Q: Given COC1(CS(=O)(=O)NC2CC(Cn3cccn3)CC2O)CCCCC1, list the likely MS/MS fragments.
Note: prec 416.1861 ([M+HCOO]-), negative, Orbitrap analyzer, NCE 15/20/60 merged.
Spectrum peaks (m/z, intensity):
Big peaks (over 30%): 63.9619 [O2S-]; 338.1545 [C16H24N3O3S-]; 370.1805 [C17H28N3O4S-]
Mid-size peaks (5 to 30%): 67.0296 [C3H3N2-]; 78.9728 [HNO2S-]; 135.0558 [C7H7N2O-]; 174.0589 [C7H12NO2S-]
Small peaks (up to 5%): 44.9979; 61.9702 [NOS-]; 64.9697 [HO2S-]; 181.0317
